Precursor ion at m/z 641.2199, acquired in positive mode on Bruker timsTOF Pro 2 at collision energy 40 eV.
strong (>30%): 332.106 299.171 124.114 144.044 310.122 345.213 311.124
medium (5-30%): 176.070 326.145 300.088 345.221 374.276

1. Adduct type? [2M+Na]+
2. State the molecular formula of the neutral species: C14H19N3O3S
3. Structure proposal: CCn1nc(C)c(S(=O)(=O)Nc2c(C)cccc2O)c1C
